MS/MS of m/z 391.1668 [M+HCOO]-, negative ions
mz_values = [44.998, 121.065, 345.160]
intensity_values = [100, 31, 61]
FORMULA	C22H22N2O2
FRAGMENTS	345.160 C22H21N2O2-; 121.065 C8H9O-
NEUTRAL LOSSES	CH2O2 (formic acid from the adduct) to 345.160
SMILES	Cc1ccc(OCc2ccc(C(=O)NCc3cccnc3)cc2)cc1C
NAME	4-[(3,4-dimethylphenoxy)methyl]-N-(pyridin-3-ylmethyl)benzamide
INSTRUMENT	Orbitrap ID-X
COLLISION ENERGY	NCE 15/20/60 merged
